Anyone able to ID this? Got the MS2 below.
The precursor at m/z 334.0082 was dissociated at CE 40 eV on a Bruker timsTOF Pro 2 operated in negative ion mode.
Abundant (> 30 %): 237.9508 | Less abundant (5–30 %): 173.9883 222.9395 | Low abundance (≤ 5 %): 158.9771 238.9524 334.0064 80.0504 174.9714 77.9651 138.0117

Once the [M-H]- adduct is accounted for, M = 334.0082 + 1.0073 = 335.0155 Da.
Filtering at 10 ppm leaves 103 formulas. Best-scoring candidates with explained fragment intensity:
C8H12ClF2N3O5S +0.2 ppm, 100%
C9H10FN5O4S2 -1.0 ppm, 100%
C13H15Cl2NO3S +1.5 ppm, 100%
C10H14N3O4PS2 -2.6 ppm, 100%
C11H14ClN3O3S2 -3.1 ppm, 100%
The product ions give C13H15Cl2NO3S and C9H10FN5O4S2 the same support; formula: C13H15Cl2NO3S (+1.5 ppm, RDBE 6).
Interpretation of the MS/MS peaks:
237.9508 C7H6Cl2NO2S-, loss of C6H8O
222.9395 C7H5Cl2O2S-, loss of C6H9NO
Annotation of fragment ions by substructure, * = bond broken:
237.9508 *NS(=O)(=O)c1cc(Cl)c(C)c(Cl)c1
222.9395 *S(=O)(=O)c1cc(Cl)c(C)c(Cl)c1
Structure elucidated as Cc1c(Cl)cc(S(=O)(=O)NC2C=CC(CO)C2)cc1Cl; its formula is C13H15Cl2NO3S.
